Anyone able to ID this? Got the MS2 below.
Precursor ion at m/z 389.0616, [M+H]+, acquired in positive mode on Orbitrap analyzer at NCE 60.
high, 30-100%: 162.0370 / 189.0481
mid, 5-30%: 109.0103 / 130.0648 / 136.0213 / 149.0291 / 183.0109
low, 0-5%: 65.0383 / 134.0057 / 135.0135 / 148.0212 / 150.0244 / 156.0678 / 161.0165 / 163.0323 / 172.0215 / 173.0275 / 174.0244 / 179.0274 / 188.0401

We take [M+H]+, so the intact neutral weighs 389.0616 - 1.0073 = 388.0543 Da.
5 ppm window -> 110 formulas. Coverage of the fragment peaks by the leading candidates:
C13H17ClN6O2S2 +0.1 ppm, 100%
C12H17N6O3PS2 +0.5 ppm, 100%
C11H11ClF2N10S -0.6 ppm, 100%
C15H14F2N2O6S +0.7 ppm, 100%
C18H16N2O4S2 -2.1 ppm, 99%
Tie-break: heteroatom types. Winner C18H16N2O4S2 (-2.1 ppm, RDBE 12); runner-up C13H17ClN6O2S2 needs more element kinds.
Main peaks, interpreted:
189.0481 C10H9N2S+, loss of C8H8O4S
183.0109 C8H7O3S+, loss of C10H10N2OS
162.0370 C9H8NS+, loss of C9H9NO4S
148.0212 C8H6NS+, loss of C10H11NO4S
136.0213 C7H6NS+, loss of C11H11NO4S
130.0648 C9H8N+, loss of C9H9NO4S2
109.0103 C6H5S+, loss of C12H12N2O4S
Observed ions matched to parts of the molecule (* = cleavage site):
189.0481 *C1CN(c2nc3ccccc3s2)C1
183.0109 *C(=O)c1cccc(S(C)(=O)=O)c1
136.0213 *c1nc2ccccc2s1
Final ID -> CS(=O)(=O)c1cccc(C(=O)OC2CN(c3nc4ccccc4s3)C2)c1 | C18H16N2O4S2
